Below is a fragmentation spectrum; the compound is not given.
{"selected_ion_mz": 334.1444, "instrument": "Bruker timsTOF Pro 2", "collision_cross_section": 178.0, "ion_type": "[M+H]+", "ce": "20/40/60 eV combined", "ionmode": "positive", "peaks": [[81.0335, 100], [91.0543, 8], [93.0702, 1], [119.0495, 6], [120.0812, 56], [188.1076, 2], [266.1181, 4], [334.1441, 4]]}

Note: [M+H]+ assumed; M = 334.1444 - 1.0073 = 333.1371 Da.
Tolerance 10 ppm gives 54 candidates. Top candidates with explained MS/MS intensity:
C14H19N7OS -0.2 ppm, 100%
C21H19NO3 +1.9 ppm, 100%
C11H17F2N7O3 +3.1 ppm, 100%
C16H20ClN5O +4.5 ppm, 100%
Tied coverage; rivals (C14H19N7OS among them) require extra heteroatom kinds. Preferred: C21H19NO3, +1.9 ppm, RDBE 13.
Key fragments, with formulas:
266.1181 C17H16NO2+, loss of C4H4O
120.0812 C8H10N+, loss of C13H10O3
119.0495 C8H7O+, loss of C13H13NO2
91.0543 C7H7+, loss of C14H13NO3; benzyl/tropylium
81.0335 C5H5O+, loss of C16H15NO2
These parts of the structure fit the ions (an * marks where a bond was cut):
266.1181 *CN(C(=O)C1Cc2ccccc2O1)c1ccc(C)cc1
120.0812 *CN(*)c1ccc(C)cc1
119.0495 *C1Cc2ccccc2O1
91.0543 *c1ccc(C)cc1
Output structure Cc1ccc(N(Cc2ccco2)C(=O)C2Cc3ccccc3O2)cc1, formula C21H19NO3.
